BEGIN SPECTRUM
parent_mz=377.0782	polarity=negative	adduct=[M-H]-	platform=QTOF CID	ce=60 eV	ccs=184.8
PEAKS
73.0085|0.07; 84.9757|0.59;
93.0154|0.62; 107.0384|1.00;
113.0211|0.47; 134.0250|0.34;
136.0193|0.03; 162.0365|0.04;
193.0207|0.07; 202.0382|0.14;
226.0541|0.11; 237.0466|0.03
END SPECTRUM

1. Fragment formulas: 162.0365 C9H5FNO-; 134.0250 C7H4NO2-; 113.0211 C6H3F2-; 84.9757 C3HOS-; 73.0085 C6H-
2. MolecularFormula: C18H16F2N2O3S
3. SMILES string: COc1ccc(NC(=O)C2CSCN2C(=O)c2cc(F)ccc2F)cc1
4. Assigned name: 3-(2,5-difluorobenzoyl)-N-(4-methoxyphenyl)-1,3-thiazolidine-4-carboxamide
